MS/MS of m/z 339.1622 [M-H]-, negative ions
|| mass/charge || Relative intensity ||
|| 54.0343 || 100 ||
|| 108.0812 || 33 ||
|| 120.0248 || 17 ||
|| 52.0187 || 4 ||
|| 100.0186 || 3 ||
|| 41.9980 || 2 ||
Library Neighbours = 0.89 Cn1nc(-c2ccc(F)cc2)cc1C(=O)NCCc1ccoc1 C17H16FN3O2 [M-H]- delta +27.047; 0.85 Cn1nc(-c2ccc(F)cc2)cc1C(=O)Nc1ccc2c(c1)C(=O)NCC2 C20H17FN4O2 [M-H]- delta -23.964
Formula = C19H21FN4O
Smiles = Cn1nc(-c2ccc(F)cc2)cc1C(=O)NCC#CCN1CCCC1
Instrument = Orbitrap ID-X
Collision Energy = NCE 60
